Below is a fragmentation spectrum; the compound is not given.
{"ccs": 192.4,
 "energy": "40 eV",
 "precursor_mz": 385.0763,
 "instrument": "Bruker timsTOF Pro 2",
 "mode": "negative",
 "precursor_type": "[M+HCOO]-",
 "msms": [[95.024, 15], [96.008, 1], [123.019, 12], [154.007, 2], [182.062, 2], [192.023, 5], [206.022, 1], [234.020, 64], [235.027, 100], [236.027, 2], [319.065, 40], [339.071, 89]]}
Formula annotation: C16H15ClF2N2O2. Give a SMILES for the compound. O=C(Cc1coc(-c2ccc(Cl)cc2)n1)NC1CCC(F)(F)C1.
